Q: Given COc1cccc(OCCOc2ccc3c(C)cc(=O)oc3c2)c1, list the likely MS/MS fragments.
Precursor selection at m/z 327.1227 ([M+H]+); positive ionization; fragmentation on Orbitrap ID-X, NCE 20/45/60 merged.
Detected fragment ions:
mz,intensity,formula
91.054,9,C7H7+
105.069,6,C8H9+
123.080,5,C8H11O+
125.059,7,C7H9O2+
151.075,9,C9H11O2+
177.054,20,C10H9O3+
203.070,8,C12H11O3+
327.122,100,C19H19O5+
